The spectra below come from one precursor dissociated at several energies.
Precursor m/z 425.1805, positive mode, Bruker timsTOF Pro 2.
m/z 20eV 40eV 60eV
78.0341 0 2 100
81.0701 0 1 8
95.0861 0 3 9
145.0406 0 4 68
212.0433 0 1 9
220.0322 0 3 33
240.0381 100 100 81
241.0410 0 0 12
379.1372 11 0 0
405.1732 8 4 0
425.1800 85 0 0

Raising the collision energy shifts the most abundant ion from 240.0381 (C10H5F3N3O+) to 78.0341 (C5H4N+).
What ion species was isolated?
[M+H]+
State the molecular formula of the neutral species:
C20H23F3N4O3
SMILES:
n1ccccc1-n1ncc(C(=O)N2CCCC(CCC(=O)OCC)C2)c1C(F)(F)F
Record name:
ethyl 3-{1-[1-(pyridin-2-yl)-5-(trifluoromethyl)-1H-pyrazole-4-carbonyl]piperidin-3-yl}propanoate
